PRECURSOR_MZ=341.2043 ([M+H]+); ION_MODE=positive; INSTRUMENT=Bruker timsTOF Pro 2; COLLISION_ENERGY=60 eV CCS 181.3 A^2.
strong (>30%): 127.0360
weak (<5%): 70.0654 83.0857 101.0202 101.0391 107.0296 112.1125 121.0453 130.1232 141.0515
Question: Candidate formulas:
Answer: C15H27F3N2O3 (-1.0 ppm), C18H26F2N2O2 (+2.3 ppm), C17H34ClFOS (-9.6 ppm); 32 CHNOPSFCl formulas within 10 ppm
Question: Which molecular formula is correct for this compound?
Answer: C18H26F2N2O2
Question: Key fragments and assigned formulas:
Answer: 130.1232 C7H16NO+, 127.0360 C7H5F2+
Question: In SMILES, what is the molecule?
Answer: CC(C)C(NC(=O)N1CCC(C)(CO)CC1)c1ccc(F)cc1F
